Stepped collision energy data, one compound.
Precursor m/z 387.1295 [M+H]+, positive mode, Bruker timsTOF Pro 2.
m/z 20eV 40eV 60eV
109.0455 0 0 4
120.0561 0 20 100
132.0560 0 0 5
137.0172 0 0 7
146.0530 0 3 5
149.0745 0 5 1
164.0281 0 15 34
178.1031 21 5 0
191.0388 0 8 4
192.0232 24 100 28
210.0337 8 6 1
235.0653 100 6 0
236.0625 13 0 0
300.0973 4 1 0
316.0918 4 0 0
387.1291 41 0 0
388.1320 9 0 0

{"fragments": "235.0653 C10H11N4OS+, 192.0232 C8H6N3OS+, 178.1031 C11H13FN+, 164.0281 C7H6N3S+", "formula": "C19H19FN4O2S", "smiles": "Cc1cc(C2CN(C(=O)c3csc(-c4cnn(C)c4)n3)CCO2)ccc1F"}
